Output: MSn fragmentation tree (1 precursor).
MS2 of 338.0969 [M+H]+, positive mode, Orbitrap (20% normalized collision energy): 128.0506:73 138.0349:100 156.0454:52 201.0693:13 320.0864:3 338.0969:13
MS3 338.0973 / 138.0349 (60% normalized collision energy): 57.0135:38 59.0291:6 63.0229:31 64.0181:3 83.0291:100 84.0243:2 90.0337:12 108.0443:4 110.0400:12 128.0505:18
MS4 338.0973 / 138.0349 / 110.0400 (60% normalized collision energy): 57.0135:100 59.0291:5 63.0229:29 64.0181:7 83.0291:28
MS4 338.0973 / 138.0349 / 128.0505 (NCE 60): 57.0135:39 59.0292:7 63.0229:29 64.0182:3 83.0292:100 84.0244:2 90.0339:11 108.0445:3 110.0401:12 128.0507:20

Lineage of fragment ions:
C15H17FN3O3S+, minus C8H12N2O2S gives C7H5FNO+, minus CO gives C6H5FN+
Q: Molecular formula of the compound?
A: C15H16FN3O3S
Q: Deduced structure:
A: CN(C)S(=O)(=O)c1cccc(NC(=O)Cc2ccc(F)cn2)c1
